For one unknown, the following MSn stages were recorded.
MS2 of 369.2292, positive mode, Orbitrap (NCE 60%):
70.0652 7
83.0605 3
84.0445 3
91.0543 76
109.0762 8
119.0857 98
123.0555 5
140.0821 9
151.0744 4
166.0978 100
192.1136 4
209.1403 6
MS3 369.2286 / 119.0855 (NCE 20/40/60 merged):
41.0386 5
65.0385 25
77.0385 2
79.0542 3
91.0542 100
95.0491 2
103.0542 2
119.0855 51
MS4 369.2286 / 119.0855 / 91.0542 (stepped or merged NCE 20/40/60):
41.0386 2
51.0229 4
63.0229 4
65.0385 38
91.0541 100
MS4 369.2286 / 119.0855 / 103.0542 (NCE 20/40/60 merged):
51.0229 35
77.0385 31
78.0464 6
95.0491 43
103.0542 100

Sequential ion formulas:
C21H29N4O2+, minus C12H18N4O2 gives C9H11+, minus C2H4 gives C7H7+
C21H29N4O2+, minus C12H18N4O2 gives C9H11+, minus CH4 gives C8H7+
{"adduct": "[M+H]+", "formula": "C21H28N4O2", "smiles": "COc1cc(C)nc(N2CCN(C(=O)CC(C)(C)c3ccccc3)CC2)n1"}
